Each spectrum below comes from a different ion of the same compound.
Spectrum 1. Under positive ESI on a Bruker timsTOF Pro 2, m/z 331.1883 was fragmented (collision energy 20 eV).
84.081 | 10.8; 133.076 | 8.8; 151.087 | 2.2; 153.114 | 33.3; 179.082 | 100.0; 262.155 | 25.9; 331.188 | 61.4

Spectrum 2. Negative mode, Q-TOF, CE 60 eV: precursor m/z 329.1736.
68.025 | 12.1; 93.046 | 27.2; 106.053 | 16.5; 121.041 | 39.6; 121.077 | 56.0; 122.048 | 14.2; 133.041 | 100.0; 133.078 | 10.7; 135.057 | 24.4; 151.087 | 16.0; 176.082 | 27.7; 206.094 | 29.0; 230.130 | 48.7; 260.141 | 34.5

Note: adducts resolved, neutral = 330.1810 from 331.1883 as [M+H]+, 330.1809 from 329.1736 as [M-H]-.
formula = C16H22N6O2
fragments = from the [M+H]+ precursor, 262.155 C14H20N3O2+, 179.082 C9H11N2O2+, 153.114 C7H13N4+, 133.076 C8H9N2+, 84.081 C5H10N+
smiles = O=C(c1c[nH]nc1C1CCOCC1)N1CCCC(n2ccnn2)C1
